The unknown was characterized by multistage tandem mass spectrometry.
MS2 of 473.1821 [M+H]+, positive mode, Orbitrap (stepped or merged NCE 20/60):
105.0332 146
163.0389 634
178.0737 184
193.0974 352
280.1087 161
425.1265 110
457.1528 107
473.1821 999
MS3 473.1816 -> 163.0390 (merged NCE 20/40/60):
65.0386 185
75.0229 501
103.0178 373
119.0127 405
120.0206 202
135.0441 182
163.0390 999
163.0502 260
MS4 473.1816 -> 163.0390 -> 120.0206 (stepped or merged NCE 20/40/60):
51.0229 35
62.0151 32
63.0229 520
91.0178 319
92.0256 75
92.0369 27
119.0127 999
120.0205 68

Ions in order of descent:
C26H25N4O5+ -(C17H18N4O2)-> C9H7O3+ -(C2H3O)-> C7H4O2+
{"formula": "C26H24N4O5", "smiles": "CNc1nc(-c2cccc(NC(=O)c3ccc(C(=O)OC)cc3)c2)c2cc(OC)c(OC)cc2n1", "name": "Lotamilast"}
